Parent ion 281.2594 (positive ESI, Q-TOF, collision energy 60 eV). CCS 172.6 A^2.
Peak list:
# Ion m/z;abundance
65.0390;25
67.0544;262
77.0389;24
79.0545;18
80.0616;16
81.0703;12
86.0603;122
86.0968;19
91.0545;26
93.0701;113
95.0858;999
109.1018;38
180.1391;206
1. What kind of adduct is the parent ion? [M+H]+
2. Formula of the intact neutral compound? C17H32N2O
3. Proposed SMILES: CC(C)N(CCNC(=O)CC1CC2CCC1C2)C(C)C
